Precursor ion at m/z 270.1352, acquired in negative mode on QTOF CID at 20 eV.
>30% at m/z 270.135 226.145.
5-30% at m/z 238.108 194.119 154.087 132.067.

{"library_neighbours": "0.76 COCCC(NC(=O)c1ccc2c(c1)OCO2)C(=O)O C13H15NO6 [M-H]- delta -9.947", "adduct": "[M-H]-", "formula": "C13H21NO5", "rdbe": "4", "smiles": "COCC(OC)C(=O)N1CC2CCCC2(C(=O)O)C1"}
